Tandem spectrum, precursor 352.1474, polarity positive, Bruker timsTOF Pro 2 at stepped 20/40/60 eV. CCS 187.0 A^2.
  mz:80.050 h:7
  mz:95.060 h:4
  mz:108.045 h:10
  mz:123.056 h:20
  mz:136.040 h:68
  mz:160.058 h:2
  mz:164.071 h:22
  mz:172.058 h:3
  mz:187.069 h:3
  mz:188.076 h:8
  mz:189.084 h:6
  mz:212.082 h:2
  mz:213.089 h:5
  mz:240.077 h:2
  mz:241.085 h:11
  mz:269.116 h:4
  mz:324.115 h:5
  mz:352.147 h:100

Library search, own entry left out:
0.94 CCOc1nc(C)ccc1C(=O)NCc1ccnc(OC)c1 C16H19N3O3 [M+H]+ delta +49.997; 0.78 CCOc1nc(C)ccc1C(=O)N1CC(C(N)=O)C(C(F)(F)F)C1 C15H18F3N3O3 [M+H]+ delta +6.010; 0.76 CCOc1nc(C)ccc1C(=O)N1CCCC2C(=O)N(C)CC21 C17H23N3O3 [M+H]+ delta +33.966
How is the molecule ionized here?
[M+H]+
Formulas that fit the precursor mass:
C10H25ClF2N5O2P (-0.3 ppm), C17H19F2N3O3 (+1.9 ppm), C13H23F5NO2P (+4.2 ppm), C13H26N3O4PS (+5.6 ppm), C19H26ClNOS (-6.4 ppm); 65 CHNOPSFCl formulas within 10 ppm
What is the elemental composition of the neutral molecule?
C17H19F2N3O3
Exercise: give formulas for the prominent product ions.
324.115 C15H16F2N3O3+; 189.084 C8H11F2N2O+; 188.076 C8H10F2N2O+; 164.071 C9H10NO2+; 136.040 C7H6NO2+; 123.056 C6H7N2O+; 108.045 C6H6NO+; 80.050 C5H6N+
Moieties:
amide, pyridine
Identify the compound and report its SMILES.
c1(CNC(=O)c2ccc(C)nc2OCC)ccnc(OCC(F)F)c1
